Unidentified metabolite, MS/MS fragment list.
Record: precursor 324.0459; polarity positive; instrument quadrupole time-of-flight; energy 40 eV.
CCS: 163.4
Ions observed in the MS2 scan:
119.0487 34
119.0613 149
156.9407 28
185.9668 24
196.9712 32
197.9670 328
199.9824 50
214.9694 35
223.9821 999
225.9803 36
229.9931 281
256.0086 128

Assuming [M+H]+, subtracting the adduct gives 324.0459 - 1.0073 = 323.0386 Da for the neutral.
The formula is C12H14BrN5O (+1.4 ppm, RDBE 8).
Annotated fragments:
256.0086 C9H11BrN3O+, loss of C3H4N2
229.9931 C7H9BrN3O+, loss of C5H6N2
223.9821 C8H7BrN3+, loss of C4H8N2O
214.9694 C6H6BrN3O+, loss of C6H9N2
199.9824 C6H7BrN3+, loss of C6H8N2O
197.9670 C6H5BrN3+, loss of C6H10N2O
196.9712 C7H6BrN2+, loss of C5H9N3O
119.0613 C7H7N2+, loss of C5H8BrN3O
Putative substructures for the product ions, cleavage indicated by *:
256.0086 *C1CC(OC)CN1c1ncc(Br)cn1
229.9931 *C(CN(*)c1ncc(Br)cn1)OC
223.9821 *C1CC(*)N(c2ncc(Br)cn2)C1
Hence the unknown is COC1CC(c2ncc[nH]2)N(c2ncc(Br)cn2)C1, corresponding to C12H14BrN5O.
